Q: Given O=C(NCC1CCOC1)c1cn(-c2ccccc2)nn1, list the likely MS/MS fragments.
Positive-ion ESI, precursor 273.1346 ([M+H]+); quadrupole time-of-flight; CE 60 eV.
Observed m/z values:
<mz>116.050 77.039 89.039 144.045 91.054 104.049 118.064 106.066 130.064 146.060</mz>
<h>100 97 83 33 21 10 9 3 2 2</h>
<label>"" "C6H5+" "" "" "" "" "" "" "" ""</label>
Ion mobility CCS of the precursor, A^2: 163.9
